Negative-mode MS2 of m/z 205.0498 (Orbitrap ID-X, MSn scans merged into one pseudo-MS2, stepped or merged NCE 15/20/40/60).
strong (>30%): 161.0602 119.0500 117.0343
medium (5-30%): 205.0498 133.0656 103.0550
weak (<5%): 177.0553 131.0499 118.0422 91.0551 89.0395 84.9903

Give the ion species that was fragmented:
[M-H]-
Molecular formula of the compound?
C11H10O4
Report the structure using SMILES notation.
O=C(O)c1oc2c(OC)cccc2c1C
Chemical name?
7-methoxy-3-methyl-1-benzofuran-2-carboxylic acid
